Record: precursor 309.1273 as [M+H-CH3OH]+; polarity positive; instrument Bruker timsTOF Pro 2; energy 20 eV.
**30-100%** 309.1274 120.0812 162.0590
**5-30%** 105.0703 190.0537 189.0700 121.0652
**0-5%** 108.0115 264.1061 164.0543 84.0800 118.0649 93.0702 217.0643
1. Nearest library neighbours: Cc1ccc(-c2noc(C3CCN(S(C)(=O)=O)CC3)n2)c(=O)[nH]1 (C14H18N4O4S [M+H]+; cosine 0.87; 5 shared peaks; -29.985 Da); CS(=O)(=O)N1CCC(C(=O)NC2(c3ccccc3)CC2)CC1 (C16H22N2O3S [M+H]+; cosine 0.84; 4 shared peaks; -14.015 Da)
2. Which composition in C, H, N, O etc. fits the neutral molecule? C16H24N2O4S
3. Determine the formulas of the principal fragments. 190.0537 C7H12NO3S+; 162.0590 C6H12NO2S+; 121.0652 C8H9O+; 120.0812 C8H10N+; 108.0115 C2H6NO2S+; 105.0703 C8H9+
4. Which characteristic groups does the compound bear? amide; methoxy; sulfonamide; benzene ring; piperidine
5. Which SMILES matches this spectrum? COCc1ccccc1CNC(=O)C1CCN(S(C)(=O)=O)CC1
6. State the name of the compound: 1-methanesulfonyl-N-{[2-(methoxymethyl)phenyl]methyl}piperidine-4-carboxamide
